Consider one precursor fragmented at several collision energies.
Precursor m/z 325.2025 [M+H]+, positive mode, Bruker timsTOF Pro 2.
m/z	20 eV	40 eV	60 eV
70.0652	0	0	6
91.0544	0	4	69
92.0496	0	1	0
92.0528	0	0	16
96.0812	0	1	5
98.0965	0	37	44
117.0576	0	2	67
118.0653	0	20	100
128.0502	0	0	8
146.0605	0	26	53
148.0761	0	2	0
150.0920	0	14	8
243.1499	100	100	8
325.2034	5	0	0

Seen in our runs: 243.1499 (C15H19N2O+) tops the low-energy scan, 118.0653 (C8H8N+) tops the high-energy scan.
{"formula": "C19H24N4O", "smiles": "Cc1cnn(CC2CCCCN2C(=O)C2CC2c2cccnc2)c1", "name": "3-(2-{2-[(4-methyl-1H-pyrazol-1-yl)methyl]piperidine-1-carbonyl}cyclopropyl)pyridine"}
